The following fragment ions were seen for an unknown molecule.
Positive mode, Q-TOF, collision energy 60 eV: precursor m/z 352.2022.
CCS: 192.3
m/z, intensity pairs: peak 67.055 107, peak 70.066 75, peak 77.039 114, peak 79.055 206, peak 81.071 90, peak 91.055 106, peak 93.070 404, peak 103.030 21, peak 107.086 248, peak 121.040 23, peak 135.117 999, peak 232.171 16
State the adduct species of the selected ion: [M+H]+. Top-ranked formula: C21H25N3O2. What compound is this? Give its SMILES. c1(C#N)ccc(OC2CCN(C(=O)C3C4CC5CC(C4)CC3C5)C2)nc1. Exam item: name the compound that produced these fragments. 6-{[1-(adamantane-2-carbonyl)pyrrolidin-3-yl]oxy}pyridine-3-carbonitrile.
